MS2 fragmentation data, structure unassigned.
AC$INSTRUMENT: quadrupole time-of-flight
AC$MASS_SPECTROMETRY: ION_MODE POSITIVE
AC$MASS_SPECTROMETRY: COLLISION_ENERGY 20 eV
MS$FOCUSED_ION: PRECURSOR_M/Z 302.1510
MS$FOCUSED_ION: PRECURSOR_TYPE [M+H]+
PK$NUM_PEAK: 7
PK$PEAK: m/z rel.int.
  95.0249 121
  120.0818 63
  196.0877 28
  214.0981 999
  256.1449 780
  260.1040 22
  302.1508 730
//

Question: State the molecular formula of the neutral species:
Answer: C16H19N3O3
Question: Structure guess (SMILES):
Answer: CCCn1nccc1C(=O)Nc1cccc(C(C)C(=O)O)c1
